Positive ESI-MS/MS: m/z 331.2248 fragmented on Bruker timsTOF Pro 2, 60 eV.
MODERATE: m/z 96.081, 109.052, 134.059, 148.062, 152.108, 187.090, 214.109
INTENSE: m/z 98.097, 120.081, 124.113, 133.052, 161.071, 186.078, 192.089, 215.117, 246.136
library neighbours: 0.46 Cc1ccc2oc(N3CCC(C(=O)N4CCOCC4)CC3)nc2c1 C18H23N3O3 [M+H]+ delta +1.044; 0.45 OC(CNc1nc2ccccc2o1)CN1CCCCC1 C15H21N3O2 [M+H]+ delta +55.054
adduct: [M+H]+
formula: C17H26N6O
fragments: 246.136 C12H16N5O+, 192.089 C8H10N5O+, 133.052 C6H5N4+, 124.113 C8H14N+, 120.081 C8H10N+
rdbe: 8
smiles: COCc1cc(N2CCCC2CN2CCCCC2)n2ncnc2n1
